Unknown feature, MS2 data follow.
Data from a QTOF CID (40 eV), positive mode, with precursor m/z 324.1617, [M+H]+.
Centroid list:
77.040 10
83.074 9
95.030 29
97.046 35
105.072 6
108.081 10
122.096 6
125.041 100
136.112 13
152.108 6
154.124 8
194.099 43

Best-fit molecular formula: C17H22FNO4. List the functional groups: amide; alcohol; benzene ring; pyrrolidine; aryl fluoride. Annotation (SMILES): O=C(COc1cccc(F)c1)N1CCCC1C1COCCC1O.
